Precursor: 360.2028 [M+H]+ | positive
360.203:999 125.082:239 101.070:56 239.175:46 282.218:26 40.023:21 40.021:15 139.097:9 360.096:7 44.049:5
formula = C18H25N5O3
fragments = 239.175 C13H23N2O2+; 125.082 C5H9N4+; 101.070 C4H9N2O+
smiles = COc1ccc(CC(C)CNC(=O)N2CCn3cnnc3C2)cc1OC
instrument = Orbitrap ID-X
collision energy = 20% (normalized)
